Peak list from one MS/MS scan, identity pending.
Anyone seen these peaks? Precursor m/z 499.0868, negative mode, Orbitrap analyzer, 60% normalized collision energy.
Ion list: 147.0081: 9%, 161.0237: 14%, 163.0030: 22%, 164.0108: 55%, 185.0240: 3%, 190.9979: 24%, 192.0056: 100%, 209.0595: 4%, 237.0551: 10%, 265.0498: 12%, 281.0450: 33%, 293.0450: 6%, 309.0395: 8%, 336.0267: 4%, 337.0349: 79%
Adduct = [M-H]-
Formula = C24H20O12
Name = demethyldaphnoretin-7-O-glucoside
Smiles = O=c1ccc2ccc(Oc3cc4cc(O)c(OC5OC(CO)C(O)C(O)C5O)cc4oc3=O)cc2o1
